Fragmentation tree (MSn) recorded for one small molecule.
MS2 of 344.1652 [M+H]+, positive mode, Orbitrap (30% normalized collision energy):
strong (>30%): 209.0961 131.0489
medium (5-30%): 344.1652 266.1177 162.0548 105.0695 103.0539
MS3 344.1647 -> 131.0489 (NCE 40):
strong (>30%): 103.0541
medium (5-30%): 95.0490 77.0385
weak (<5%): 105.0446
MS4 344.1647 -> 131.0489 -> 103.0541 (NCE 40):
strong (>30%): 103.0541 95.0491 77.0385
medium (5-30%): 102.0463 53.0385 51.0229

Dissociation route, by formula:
C23H22NO2+ -(C14H15NO)-> C9H7O+ -(CO)-> C8H7+
Based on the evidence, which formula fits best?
C23H21NO2
Report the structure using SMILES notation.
CC(=O)c1cccc(NC(=O)c2ccccc2CCc2ccccc2)c1
